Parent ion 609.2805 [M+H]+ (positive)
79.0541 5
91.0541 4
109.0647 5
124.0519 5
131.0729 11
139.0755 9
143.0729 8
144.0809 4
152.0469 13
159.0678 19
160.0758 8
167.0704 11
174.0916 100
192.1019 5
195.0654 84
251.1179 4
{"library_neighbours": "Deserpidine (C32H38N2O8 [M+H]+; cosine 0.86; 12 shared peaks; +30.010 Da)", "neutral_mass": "608.2734", "candidate_formulas": "C33H40N2O9 (-0.3 ppm), C25H46FN6O4PS2 (-1.9 ppm), C26H42F6N2O5S (+2.2 ppm), C34H36N6O5 (-2.5 ppm); 284 CHNOPSFCl formulas within 5 ppm", "formula": "C33H40N2O9", "name": "reserpine", "smiles": "c1c(C(=O)OC2CC3CN4CCc5c([nH]c6cc(OC)ccc56)C4CC3C(C(=O)OC)C2OC)cc(OC)c(OC)c1OC", "main_genus": "Rauvolfia", "instrument": "Orbitrap ID-X", "collision_energy": "NCE 60"}
